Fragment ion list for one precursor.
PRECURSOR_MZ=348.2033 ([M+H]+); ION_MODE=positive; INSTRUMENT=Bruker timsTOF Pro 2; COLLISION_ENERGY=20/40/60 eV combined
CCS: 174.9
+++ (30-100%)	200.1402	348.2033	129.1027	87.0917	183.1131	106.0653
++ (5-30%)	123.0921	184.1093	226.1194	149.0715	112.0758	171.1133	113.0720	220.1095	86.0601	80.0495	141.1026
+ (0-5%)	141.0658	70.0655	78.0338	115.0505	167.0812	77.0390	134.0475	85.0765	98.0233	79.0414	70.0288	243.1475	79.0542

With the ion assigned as [M+H]+, the free molecule has mass 348.2033 - 1.0073 = 347.1960.
Within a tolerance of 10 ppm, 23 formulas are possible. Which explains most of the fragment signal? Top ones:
C17H25N5O3 +0.8 ppm, 100%
C14H26FN5O4 -2.5 ppm, 95%
C11H26N9O2P +3.8 ppm, 98%
Looks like C17H25N5O3 is the answer: fragments fit, +0.8 ppm, RDBE 8.
Fragment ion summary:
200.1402 C9H18N3O2+, loss of C8H8N2O
184.1093 C8H14N3O2+, loss of C9H12N2O
183.1131 C9H15N2O2+, loss of C8H11N3O
129.1027 C6H13N2O+, loss of C11H13N3O2
123.0921 C7H11N2+, loss of C10H15N3O3
106.0653 C7H8N+, loss of C10H18N4O3
87.0917 C4H11N2+, loss of C13H15N3O3
Explained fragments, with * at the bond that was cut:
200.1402 *NCCC(=O)N1CCN(C(C)=O)CC1
183.1131 *CCC(=O)N1CCN(C(C)=O)CC1
129.1027 *N1CCN(C(C)=O)CC1
123.0921 *NC(C)c1cccnc1
The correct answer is 3-[3-(4-acetylpiperazin-1-yl)-3-oxopropyl]-1-[1-(pyridin-3-yl)ethyl]urea, C17H25N5O3, SMILES CC(=O)N1CCN(C(=O)CCNC(=O)NC(C)c2cccnc2)CC1.
